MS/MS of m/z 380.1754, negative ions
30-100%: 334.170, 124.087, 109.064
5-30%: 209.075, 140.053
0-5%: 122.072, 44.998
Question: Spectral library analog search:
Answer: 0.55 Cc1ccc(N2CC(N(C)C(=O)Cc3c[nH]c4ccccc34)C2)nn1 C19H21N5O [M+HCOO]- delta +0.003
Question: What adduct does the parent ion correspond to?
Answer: [M+HCOO]-
Question: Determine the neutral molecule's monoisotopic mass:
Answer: 335.1780
Question: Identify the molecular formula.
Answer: C16H25N5OS
Question: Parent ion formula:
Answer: C17H26N5O3S-
Question: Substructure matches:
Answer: urea; pyrazole; thiazole
Question: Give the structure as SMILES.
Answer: CCc1cc(NC(=O)NC(C)c2nc(C(C)(C)C)cs2)n(C)n1
Question: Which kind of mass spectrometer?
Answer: Orbitrap ID-X
Question: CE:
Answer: NCE 15/20/60 merged
